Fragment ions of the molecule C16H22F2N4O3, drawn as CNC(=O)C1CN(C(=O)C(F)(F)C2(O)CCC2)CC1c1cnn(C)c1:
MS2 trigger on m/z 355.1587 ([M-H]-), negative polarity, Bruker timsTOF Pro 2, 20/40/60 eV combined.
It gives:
79.0434 , 2
94.0113 , 54 "C2H2F2NO-"
94.0663 , 13 "C6H8N-"
121.0767 , 9 "C7H9N2-"
164.0514 , 3
178.0987 , 26 "C9H12N3O-"
285.1166 , 100 "C12H15F2N4O2-"
355.1593 , 17 "C16H21F2N4O3-"
CCS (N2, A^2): 180.7
